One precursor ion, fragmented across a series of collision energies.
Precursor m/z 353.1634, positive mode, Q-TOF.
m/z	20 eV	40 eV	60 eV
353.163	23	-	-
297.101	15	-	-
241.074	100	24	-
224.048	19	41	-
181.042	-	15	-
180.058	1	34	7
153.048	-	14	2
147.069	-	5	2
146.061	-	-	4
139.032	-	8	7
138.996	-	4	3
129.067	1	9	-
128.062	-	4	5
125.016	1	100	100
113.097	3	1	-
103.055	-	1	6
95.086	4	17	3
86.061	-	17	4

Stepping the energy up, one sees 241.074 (C11H14ClN2O2+) lose its lead to 125.016 (C7H6Cl+).
Q: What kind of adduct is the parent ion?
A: [M+H]+
Q: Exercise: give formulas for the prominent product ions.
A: 297.101 C14H18ClN2O3+, 241.074 C11H14ClN2O2+, 181.042 C10H10ClO+, 180.058 C10H11ClN+, 153.048 C9H10Cl+, 125.016 C7H6Cl+, 95.086 C7H11+, 86.061 C4H8NO+
Q: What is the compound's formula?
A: C18H25ClN2O3
Q: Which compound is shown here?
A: rac-(2R,3R)-2-(4-chlorophenyl)-N-(2,2-dimethyloxan-4-yl)-3-hydroxypyrrolidine-1-carboxamide
Q: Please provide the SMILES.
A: CC1(C)CC(NC(=O)N2CCC(O)C2c2ccc(Cl)cc2)CCO1
